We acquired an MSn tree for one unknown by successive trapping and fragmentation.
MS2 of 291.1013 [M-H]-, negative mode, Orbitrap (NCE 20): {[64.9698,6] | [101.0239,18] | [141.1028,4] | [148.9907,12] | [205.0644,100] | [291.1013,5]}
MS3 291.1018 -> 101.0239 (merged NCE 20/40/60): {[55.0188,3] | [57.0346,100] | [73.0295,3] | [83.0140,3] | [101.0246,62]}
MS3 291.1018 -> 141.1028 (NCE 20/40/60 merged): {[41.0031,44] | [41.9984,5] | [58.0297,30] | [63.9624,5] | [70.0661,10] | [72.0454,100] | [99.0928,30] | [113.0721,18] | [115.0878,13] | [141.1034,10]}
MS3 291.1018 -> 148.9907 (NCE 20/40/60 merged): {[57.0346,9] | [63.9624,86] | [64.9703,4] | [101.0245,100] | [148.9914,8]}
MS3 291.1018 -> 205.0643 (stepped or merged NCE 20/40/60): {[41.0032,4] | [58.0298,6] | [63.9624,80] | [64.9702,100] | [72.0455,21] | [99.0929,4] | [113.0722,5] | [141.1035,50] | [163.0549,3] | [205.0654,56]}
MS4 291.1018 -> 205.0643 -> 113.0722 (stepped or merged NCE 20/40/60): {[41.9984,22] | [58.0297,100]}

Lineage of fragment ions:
C11H19N2O5S- -(C4H6O4S)-> C7H13N2O-
C11H19N2O5S- -(C7H14N2O)-> C4H5O4S-
C11H19N2O5S- -(C4H6O2)-> C7H13N2O3S- -(C2H4O2S)-> C5H9N2O-
Elemental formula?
C11H20N2O5S
Tentative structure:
N1(C(C)=O)CCCN(S(=O)(=O)CCCC(=O)O)CC1
